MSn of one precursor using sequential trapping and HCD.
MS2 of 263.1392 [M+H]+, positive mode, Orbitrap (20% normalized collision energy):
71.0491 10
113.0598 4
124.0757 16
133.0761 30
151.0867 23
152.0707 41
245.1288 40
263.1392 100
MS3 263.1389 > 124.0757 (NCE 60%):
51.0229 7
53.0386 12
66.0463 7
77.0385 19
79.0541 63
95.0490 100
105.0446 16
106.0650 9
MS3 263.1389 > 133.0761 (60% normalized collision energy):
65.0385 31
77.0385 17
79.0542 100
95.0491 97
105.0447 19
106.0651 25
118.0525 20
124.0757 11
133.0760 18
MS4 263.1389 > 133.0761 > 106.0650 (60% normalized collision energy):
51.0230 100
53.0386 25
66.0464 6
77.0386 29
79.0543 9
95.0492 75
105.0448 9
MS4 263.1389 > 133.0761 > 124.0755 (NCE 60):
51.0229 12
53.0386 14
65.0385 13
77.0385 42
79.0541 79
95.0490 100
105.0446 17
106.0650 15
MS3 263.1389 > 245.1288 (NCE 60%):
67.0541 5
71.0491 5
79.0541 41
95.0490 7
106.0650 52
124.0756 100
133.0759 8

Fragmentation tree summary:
C14H19N2O3+ -(C7H9NO2)-> C7H10NO+
C14H19N2O3+ -(C6H10O3)-> C8H9N2+ -(CHN)-> C7H8N+
C14H19N2O3+ -(H2O)-> C14H17N2O2+
Chemical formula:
C14H18N2O3
Putative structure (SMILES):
Cc1cc(C)nc(C(=O)NC2CC(CC(=O)O)C2)c1
